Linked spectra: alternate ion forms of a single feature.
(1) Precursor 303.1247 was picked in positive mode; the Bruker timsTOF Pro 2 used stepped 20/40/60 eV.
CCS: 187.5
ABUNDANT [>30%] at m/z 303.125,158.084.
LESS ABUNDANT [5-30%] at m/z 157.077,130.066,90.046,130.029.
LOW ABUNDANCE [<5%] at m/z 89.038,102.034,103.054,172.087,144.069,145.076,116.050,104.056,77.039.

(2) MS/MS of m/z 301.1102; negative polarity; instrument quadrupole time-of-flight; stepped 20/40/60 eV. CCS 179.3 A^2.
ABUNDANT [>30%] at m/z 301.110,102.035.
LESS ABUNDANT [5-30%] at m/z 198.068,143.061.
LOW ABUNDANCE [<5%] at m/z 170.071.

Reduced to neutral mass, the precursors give 302.1174 from 303.1247 as [M+H]+, 302.1175 from 301.1102 as [M-H]-.
{"formula": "C18H14N4O", "fragments": "from the [M-H]- precursor, 198.068 C11H8N3O-, 170.071 C10H8N3-, 143.061 C9H7N2-, 102.035 C7H4N-", "smiles": "N#Cc1ccc(C(=O)NCc2ccc(-n3ccnc3)cc2)cc1", "name": "4-cyano-N-{[4-(1H-imidazol-1-yl)phenyl]methyl}benzamide"}
